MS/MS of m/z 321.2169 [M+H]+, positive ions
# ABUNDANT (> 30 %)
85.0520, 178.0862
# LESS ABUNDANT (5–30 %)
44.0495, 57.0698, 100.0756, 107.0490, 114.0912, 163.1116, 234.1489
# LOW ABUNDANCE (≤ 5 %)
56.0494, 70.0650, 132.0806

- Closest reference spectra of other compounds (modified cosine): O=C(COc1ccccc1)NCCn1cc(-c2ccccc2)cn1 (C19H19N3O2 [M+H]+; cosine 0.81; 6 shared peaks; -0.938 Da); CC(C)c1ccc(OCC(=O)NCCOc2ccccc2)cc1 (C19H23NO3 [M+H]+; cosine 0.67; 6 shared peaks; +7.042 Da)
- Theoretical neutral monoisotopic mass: 320.2100
- Candidate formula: C18H28N2O3
- Assign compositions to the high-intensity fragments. 178.0862 C10H12NO2+; 85.0520 C4H7NO+; 57.0698 C4H9+
- Anyone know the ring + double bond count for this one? 6
- Can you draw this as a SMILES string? CC(C)(C)c1ccc(OCC(=O)NCCN2CCOCC2)cc1
- Instrument: Orbitrap ID-X
- CE: NCE 60%
